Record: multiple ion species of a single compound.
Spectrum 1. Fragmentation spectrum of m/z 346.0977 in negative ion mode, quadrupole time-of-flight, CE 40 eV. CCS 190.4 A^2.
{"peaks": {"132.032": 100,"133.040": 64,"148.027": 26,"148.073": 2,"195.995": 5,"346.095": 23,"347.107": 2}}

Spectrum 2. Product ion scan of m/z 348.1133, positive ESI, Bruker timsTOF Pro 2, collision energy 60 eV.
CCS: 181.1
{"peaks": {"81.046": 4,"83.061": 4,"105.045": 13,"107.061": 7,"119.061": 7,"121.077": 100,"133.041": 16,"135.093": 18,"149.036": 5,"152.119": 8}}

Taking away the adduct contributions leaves 347.1050 from 346.0977 as [M-H]-, 347.1060 from 348.1133 as [M+H]+.
1. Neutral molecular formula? C15H17N5O3S
2. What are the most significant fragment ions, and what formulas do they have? from the [M-H]- precursor, 133.040 C7H5N2O-
3. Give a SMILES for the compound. O=c1[nH]c2ccc(S(=O)(=O)NCC3CCn4ccnc4C3)cc2[nH]1
